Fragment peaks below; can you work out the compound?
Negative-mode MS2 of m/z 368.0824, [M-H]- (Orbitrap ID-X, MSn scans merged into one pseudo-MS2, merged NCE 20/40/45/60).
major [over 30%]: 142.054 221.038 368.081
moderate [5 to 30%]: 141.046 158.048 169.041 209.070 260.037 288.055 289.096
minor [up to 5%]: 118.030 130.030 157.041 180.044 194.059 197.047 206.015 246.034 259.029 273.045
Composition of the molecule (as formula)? C17H15N5O3S. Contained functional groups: sulfone, benzene ring, furan, pyrimidine. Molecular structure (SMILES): CS(=O)(=O)c1ccc(-c2cnc(NCc3ccco3)n3cnnc23)cc1.
